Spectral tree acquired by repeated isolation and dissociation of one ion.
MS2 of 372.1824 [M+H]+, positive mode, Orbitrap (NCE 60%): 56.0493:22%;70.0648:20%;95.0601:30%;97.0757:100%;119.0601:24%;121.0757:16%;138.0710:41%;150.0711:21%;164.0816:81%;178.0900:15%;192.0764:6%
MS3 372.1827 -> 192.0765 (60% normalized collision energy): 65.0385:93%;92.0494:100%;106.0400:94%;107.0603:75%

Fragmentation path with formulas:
C19H23FN5O2+ -(C10H13FN2)-> C9H10N3O2+
Provide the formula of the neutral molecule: C19H22FN5O2
Predicted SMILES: O=C1NCCCc2nn(CC(=O)N3CCN(c4ccccc4F)CC3)cc21
What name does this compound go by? 2-{2-[4-(2-fluorophenyl)piperazin-1-yl]-2-oxoethyl}-2H,4H,5H,6H,7H,8H-pyrazolo[4,3-c]azepin-4-one
